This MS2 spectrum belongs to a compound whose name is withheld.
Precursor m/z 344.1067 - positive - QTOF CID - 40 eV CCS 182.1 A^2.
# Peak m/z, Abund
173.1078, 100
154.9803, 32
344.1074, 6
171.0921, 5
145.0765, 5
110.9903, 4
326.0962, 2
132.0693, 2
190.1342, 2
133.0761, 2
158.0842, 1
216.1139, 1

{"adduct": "[M+H]+", "formula": "C17H17N3O3S", "smiles": "Cn1c(CCCNC(=O)c2ccc(C(=O)O)s2)nc2ccccc21"}
